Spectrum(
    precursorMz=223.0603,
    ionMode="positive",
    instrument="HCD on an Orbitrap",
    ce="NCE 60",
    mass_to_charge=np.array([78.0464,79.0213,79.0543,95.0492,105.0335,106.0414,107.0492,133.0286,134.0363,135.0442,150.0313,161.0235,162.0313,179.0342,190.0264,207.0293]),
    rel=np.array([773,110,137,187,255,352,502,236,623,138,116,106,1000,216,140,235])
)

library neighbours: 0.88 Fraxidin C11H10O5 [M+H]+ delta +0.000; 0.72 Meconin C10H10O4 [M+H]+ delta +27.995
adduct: [M+H]+
formula: C11H10O5
fragments: 162.0313 C9H6O3+, 134.0363 C8H6O2+, 133.0286 C8H5O2+
rdbe: 7
class: Coumarins and derivatives / Hydroxycoumarins
np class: Shikimates and Phenylpropanoids > Coumarins
name: Isofraxidin
smiles: COc1cc2ccc(=O)oc2c(OC)c1O
reported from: Eleutherococcus senticosus, Artemisia minor, Artemisia annua, among others
